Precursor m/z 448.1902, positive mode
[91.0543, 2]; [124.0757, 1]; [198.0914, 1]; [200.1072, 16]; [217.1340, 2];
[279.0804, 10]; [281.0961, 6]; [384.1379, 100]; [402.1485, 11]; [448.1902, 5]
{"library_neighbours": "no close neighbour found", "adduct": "[M+H]+", "neutral_mass": "447.1828", "candidate_formulas": "C22H29N3O5S (+0.3 ppm), C25H26ClN5O (+0.8 ppm), C22H35ClFNOS2 (-0.8 ppm), C14H28ClF6N5O2 (-1.5 ppm), C19H30FN3O6S (-2.3 ppm); 82 CHNOPSFCl formulas within 5 ppm", "formula": "C22H29N3O5S", "precursor_ion": "C22H30N3O5S+", "fragments": "402.1485 C20H24N3O4S+, 384.1379 C20H22N3O3S+, 200.1072 C13H14NO+", "smiles": "CCOC(=O)c1c(C)[nH]c(C)c1S(=O)(=O)N1CCC(C(=O)NCc2ccccc2)CC1", "name": "ETHYL 4-{[4-(BENZYLCARBAMOYL)PIPERIDIN-1-YL]SULFONYL}-2,5-DIMETHYL-1H-PYRROLE-3-CARBOXYLATE", "instrument": "Orbitrap ID-X", "collision_energy": "NCE 20"}
